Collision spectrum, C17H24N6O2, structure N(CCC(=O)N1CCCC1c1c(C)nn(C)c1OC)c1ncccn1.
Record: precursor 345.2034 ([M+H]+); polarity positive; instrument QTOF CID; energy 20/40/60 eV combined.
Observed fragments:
79.0291	4
81.0447	3
96.0558	2
108.0559	100
122.0716	5
127.0870	7
149.0715	3
150.0670	88
165.1023	2
179.1189	2
345.2029	4
Ion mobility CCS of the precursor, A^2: 181.3
